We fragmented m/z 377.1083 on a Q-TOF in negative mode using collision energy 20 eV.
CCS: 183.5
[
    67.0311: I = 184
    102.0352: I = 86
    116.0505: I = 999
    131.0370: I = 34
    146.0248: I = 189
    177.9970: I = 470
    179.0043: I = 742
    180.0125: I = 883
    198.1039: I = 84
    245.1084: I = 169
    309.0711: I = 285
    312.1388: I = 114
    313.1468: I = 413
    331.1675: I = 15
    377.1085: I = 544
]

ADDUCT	[M-H]-
FORMULA	C20H18N4O2S
SMILES	N#Cc1cccc(CS(=O)(=O)N2CC(n3ccnc3)Cc3ccccc32)c1
